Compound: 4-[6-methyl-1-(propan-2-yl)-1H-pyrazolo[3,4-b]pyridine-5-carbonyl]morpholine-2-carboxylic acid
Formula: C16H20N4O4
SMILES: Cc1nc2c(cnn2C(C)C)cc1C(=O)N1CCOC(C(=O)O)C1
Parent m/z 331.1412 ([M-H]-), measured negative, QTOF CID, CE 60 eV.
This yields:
90.0236 3
131.0475 58
132.0560 100
133.0551 2
146.0359 6
174.1048 7
184.0356 4
185.0471 3
199.0642 3
Ion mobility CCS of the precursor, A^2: 184.3
